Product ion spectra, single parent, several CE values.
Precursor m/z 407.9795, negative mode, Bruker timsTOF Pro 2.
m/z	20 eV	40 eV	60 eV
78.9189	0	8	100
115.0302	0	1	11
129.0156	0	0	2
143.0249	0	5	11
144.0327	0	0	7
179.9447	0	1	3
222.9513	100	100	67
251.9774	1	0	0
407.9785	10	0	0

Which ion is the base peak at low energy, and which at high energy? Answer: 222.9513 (C8H4BrN2O-) and 78.9189 (Br-), respectively.
{"adduct": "[M-H]-", "formula": "C16H10BrF2N3O3", "smiles": "O=C(NCc1noc(-c2cccc(Br)c2)n1)c1c(O)cc(F)cc1F"}
